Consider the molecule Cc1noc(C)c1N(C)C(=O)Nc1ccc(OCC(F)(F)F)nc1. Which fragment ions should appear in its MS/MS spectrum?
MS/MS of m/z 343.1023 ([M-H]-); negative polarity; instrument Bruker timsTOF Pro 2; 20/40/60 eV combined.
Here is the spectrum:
302.0760: 100 | 343.1019: 27 = C14H14F3N4O3- | 84.0453: 10 = C4H6NO- | 217.0229: 8 = C8H4F3N2O2- | 108.0327: 8 = C5H4N2O- | 135.0198: 8 = C6H3N2O2- | 191.0439: 6 = C7H6F3N2O- | 125.0716: 6 = C6H9N2O-
